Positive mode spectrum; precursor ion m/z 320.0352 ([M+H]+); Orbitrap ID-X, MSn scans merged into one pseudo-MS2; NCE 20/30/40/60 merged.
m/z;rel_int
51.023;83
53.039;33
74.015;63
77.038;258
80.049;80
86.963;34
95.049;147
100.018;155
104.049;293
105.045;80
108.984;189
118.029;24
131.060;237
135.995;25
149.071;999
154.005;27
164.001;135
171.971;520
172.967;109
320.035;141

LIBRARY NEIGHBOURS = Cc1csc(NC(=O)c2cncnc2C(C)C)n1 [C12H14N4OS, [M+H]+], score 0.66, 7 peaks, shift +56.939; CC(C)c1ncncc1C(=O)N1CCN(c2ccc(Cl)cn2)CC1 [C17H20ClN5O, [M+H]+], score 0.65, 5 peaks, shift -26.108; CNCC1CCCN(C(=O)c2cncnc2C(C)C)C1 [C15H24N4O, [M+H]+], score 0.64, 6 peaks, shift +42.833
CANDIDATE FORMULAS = C15H11Cl2N3O (0.0 ppm), C12H12Cl2FN3O2 (-3.6 ppm), C13H15ClFNOS2 (+3.6 ppm); 39 CHNOPSFCl formulas within 5 ppm
FORMULA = C15H11Cl2N3O
RDBE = 11
GROUPS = nitrile, benzene ring, pyridine, aryl chloride
SMILES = c1ccc(Cl)c(C=Nn2c(C)cc(C)c(C#N)c2=O)c1Cl
NAME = 1-[(2,6-dichlorobenzylidene)amino]-4,6-dimethyl-2-oxo-1,2-dihydropyridine-3-carbonitrile
